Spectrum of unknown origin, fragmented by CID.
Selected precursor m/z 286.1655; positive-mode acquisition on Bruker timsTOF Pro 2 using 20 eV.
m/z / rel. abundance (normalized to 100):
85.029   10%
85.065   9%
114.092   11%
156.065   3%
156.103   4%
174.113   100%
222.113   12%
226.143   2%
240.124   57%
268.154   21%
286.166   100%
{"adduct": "[M+H]+", "formula": "C14H23NO5", "groups": "carboxylic acid; amide", "smiles": "CCOC1CC1C(=O)N(CCC(=O)O)CC1CCCO1"}
